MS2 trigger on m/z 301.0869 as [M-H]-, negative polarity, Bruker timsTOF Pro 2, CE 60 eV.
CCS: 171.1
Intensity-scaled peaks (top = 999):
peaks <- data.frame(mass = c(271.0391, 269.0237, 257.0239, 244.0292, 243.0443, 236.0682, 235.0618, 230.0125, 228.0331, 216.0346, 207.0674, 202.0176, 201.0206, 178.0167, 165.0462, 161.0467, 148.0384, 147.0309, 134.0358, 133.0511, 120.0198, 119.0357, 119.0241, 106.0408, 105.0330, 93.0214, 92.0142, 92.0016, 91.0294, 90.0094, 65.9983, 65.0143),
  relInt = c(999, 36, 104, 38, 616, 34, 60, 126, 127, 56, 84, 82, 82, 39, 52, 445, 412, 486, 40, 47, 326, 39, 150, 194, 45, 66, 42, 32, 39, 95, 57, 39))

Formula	C15H15ClN4O
Rdbe	10
Groups	aniline nitrogen, benzene ring, pyrimidine, aryl chloride
Name	N-[1-(4-chlorophenyl)propyl]-3-methyl-[1,2]oxazolo[5,4-d]pyrimidin-4-amine
Smiles	CCC(Nc1ncnc2onc(C)c12)c1ccc(Cl)cc1
